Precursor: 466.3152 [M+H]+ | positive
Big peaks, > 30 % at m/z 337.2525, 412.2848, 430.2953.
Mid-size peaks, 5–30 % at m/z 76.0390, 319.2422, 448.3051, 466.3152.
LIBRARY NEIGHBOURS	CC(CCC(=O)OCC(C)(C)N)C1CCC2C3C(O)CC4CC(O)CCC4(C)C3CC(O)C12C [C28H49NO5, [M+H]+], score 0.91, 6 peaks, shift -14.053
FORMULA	C26H43NO6
RDBE	6
CLASS	Bile acids, alcohols and derivatives
NAME	Glycocholic acid
SMILES	C(CC(C)C1CCC2C3C(O)CC4CC(O)CCC4(C)C3CC(O)C12C)C(=O)NCC(=O)O
REPORTED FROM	Homo sapiens
INSTRUMENT	Orbitrap ID-X
COLLISION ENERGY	15% (normalized)
